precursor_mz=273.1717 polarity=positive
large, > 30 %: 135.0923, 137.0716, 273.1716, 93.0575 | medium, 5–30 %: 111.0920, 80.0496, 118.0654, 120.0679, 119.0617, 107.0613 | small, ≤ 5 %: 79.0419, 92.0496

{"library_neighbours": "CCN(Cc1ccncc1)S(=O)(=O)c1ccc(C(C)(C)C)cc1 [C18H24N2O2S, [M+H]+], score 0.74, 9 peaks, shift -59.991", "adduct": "[M+H]+", "candidate_formulas": "C12H21FN4O2 (-1.6 ppm), C15H20N4O (+2.6 ppm), C14H25ClN2O (-4.1 ppm), C10H20F4N4 (+7.4 ppm); 11 CHNOPSFCl formulas within 10 ppm", "formula": "C15H20N4O", "precursor_ion": "C15H21N4O+", "groups": "amide; pyridine; pyrazole", "smiles": "CCN(Cc1ccncc1)C(=O)c1c(C)nn(C)c1C", "instrument": "Bruker timsTOF Pro 2", "collision_energy": "stepped 20/40/60 eV", "ccs": "170.6"}
